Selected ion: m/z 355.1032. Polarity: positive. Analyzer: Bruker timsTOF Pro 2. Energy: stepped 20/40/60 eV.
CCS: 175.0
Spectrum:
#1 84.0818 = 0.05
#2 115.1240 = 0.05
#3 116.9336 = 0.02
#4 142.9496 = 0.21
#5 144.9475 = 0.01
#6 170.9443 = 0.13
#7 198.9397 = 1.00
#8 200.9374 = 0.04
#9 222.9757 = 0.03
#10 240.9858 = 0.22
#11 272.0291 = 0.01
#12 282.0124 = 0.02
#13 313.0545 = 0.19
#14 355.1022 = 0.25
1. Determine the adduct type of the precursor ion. [M+H]+
2. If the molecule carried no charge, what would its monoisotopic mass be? 354.0943
3. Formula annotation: C16H23BrN2O2
4. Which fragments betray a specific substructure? 84.0818 = tetrahydropyridinium (piperidine type)
5. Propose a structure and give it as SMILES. CNC1CCN(C(=O)c2ccc(Br)cc2OC(C)C)CC1
6. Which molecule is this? 1-[4-bromo-2-(propan-2-yloxy)benzoyl]-N-methylpiperidin-4-amine
